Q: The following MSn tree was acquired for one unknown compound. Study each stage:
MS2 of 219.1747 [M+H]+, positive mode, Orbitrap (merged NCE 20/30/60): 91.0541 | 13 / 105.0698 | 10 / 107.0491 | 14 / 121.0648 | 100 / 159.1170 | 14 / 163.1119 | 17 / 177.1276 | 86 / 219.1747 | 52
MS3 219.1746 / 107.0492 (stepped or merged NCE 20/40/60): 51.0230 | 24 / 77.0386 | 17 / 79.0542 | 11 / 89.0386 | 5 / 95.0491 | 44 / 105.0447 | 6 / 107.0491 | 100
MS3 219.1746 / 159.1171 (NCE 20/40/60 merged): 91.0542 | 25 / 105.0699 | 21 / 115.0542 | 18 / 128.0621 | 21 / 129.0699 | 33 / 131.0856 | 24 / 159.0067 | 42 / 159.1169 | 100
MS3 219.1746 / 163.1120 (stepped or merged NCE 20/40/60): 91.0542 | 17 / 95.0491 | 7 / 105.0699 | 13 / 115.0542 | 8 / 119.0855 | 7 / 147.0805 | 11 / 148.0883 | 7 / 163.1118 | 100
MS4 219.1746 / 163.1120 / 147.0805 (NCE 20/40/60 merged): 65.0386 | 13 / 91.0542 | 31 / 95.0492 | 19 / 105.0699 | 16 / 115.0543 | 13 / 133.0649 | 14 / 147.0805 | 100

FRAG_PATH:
C15H23O+, minus C8H16 gives C7H7O+
C15H23O+, minus C3H8O gives C12H15+
C15H23O+, minus C4H8 gives C11H15O+, minus CH4 gives C10H11O+
What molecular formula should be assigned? C15H22O
Natural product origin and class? Terpenoids / Sesquiterpenoids
Structure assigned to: Aristolone
Give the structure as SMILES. CC1CCCC2=CC(=O)C3C(C3(C)C)C21C
Where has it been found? Laurencia similis, Cyperus rotundus, Axinyssa isabela, Porella cordaeana, among others
